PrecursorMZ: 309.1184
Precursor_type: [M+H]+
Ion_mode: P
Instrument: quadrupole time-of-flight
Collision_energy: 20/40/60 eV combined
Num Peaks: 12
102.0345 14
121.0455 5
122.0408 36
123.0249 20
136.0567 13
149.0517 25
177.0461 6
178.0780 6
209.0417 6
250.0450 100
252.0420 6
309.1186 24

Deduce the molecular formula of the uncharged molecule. C14H17FN4OS
Give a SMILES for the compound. c1(-c2nnc(SCC(=O)NCCC)n2C)ccccc1F
Which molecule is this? 2-{[5-(2-fluorophenyl)-4-methyl-4H-1,2,4-triazol-3-yl]sulfanyl}-N-propylacetamide
